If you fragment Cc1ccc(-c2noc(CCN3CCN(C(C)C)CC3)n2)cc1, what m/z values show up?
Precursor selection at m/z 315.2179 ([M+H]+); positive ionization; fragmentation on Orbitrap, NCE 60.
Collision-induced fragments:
Big peaks [>30%]: 70.0647 98.0960 141.1382. Mid-size peaks [5-30%]: 42.0337 56.0492 57.0696 58.0648 84.0803 98.0834 99.0912 121.0280. Small peaks [<5%]: 44.0493 55.0176 82.0648 134.0707.
